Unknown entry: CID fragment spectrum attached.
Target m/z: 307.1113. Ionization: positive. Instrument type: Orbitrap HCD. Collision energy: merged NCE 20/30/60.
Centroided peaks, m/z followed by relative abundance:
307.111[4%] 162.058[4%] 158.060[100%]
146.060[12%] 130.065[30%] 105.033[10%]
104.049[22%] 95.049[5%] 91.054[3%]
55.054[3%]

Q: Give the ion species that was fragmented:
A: [M+H]+
Q: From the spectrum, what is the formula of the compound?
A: C15H18N2O3S
Q: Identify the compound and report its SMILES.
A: CN(Cc1cnc(-c2ccccc2)o1)C1CCS(=O)(=O)C1
